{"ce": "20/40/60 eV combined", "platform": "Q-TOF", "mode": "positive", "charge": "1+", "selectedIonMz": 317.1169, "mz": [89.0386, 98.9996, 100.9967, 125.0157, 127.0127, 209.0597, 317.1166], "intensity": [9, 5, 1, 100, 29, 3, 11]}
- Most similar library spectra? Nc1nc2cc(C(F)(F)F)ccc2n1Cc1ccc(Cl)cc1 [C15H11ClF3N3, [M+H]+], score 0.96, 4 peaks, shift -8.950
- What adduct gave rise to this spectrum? [M+H]+
- neutral_monoisotopic_mass: 316.1091
- Candidate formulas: C16H17ClN4O (+1.7 ppm), C9H19F2N4O4P (-5.0 ppm), C14H21O6P (+6.5 ppm), C10H22Cl2N4O3 (+8.6 ppm); 61 CHNOPSFCl formulas within 10 ppm
- Chemical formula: C16H17ClN4O
- MS2 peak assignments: 125.0157 C7H6Cl+; 89.0386 C7H5+
- Notable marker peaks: 125.0157 = chlorobenzyl
- IHD? 10
- Deduced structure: O=C(Nc1ncn(Cc2ccc(Cl)cc2)n1)C1CC1C1CC1
